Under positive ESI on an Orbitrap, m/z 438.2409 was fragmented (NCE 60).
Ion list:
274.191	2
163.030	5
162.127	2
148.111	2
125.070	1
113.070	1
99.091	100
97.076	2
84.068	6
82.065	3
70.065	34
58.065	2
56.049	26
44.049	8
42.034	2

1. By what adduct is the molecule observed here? [M+H]+
2. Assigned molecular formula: C23H28FN7O
3. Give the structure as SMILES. CC(C)(C)c1ccc(NC(=O)N2CCN(Cc3nnnn3-c3ccc(F)cc3)CC2)cc1
